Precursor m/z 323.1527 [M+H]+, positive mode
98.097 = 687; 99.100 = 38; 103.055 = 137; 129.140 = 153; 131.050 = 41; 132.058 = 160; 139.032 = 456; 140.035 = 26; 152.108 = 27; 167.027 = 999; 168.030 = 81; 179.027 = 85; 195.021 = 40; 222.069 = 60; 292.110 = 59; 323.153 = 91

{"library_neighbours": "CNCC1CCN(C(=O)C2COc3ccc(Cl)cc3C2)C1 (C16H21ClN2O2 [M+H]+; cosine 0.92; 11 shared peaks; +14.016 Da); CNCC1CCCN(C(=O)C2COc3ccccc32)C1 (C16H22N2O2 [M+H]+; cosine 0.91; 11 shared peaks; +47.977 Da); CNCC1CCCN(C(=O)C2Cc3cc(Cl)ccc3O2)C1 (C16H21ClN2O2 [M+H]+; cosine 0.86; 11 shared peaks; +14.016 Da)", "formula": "C17H23ClN2O2", "smiles": "c1c(Cl)ccc2c1CC(C(=O)N1CCCC(CNC)C1)CO2", "instrument": "Bruker timsTOF Pro 2", "collision_energy": "40 eV", "ccs": "170.1"}
